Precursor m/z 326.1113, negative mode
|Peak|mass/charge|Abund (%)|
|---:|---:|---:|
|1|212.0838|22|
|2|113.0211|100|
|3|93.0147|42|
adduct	[M-H]-
neutral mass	327.1183
formula	C18H15F2N3O
precursor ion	C18H14F2N3O-
fragments	212.0838 C12H10N3O-; 113.0211 C6H3F2-; 93.0147 C6H2F-
smiles	O=C(NCCc1cnn(-c2ccccc2)c1)c1cccc(F)c1F
instrument	Bruker timsTOF Pro 2
collision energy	20/40/60 eV combined
ccs	176.3
